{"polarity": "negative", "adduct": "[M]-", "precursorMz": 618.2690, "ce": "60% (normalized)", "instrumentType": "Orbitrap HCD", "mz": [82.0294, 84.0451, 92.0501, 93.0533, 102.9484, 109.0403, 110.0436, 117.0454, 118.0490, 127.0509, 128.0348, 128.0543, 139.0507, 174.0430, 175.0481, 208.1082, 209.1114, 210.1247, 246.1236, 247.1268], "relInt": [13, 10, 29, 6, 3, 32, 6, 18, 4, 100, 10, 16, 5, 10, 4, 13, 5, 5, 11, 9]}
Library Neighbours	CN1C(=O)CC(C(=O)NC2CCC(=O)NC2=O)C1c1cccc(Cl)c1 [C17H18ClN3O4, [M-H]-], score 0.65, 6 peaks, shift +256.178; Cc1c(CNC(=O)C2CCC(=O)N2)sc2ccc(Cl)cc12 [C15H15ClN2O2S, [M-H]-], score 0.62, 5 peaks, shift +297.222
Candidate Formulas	C22H42F3N8O5PS (-0.7 ppm), C33H38N4O8 (-0.8 ppm), C28H46F4O6S2 (+2.0 ppm), C23H40Cl2F4N10O (-2.5 ppm), C29H48ClN2O6PS (+4.1 ppm); 329 CHNOPSFCl formulas within 5 ppm
Formula	C33H38N4O8
Precursor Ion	C33H38N4O8-
Smiles	O=C(CCC(NC(=O)OCc1ccccc1)C(=O)O)NCCCCC(NC(=O)OCc1ccccc1)C(=O)Nc1ccccc1
